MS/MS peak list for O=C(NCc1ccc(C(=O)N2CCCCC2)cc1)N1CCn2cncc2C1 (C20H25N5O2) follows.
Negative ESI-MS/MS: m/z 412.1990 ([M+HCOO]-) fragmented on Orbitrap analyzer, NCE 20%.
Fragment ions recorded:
strong (>30%): 366.1933 286.1561 44.9979
medium (5-30%): 243.1137 122.0723
